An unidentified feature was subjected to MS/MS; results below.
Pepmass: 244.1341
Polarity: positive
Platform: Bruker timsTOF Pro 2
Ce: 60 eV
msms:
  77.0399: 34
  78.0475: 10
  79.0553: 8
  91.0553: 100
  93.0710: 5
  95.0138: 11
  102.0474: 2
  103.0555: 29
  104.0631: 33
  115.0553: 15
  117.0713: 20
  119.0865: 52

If [M+H]+ is correct, the neutral compound is 244.1341 - 1.0073 = 243.1268 Da.
Candidate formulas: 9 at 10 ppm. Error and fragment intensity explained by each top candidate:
C6H19FN5O2P +3.2 ppm, 83%
C15H17NO2 +3.7 ppm, 100%
C10H18ClN5 +7.2 ppm, 79%
Scoring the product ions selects C15H17NO2 (mass error +3.7 ppm, RDBE 8).
Annotated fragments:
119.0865 C9H11+, loss of C6H7NO2
117.0713 C9H9+, loss of C6H9NO2
115.0553 C9H7+, loss of C6H11NO2
104.0631 C8H8+, loss of C7H10NO2
103.0555 C8H7+, loss of C7H11NO2
95.0138 C5H3O2+, loss of C10H15N
93.0710 C7H9+, loss of C8H9NO2
91.0553 C7H7+, loss of C8H11NO2; benzyl/tropylium
77.0399 C6H5+, loss of C9H13NO2; phenyl
Rough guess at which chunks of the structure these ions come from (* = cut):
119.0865 *Cc1ccc(C)cc1C
117.0713 *Cc1ccc(C)cc1C
104.0631 *c1ccc(C)cc1C
103.0555 *c1ccc(C)cc1C
Answer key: N-[(2,4-dimethylphenyl)methyl]-N-methylfuran-2-carboxamide (C15H17NO2); SMILES Cc1ccc(CN(C)C(=O)c2ccco2)c(C)c1
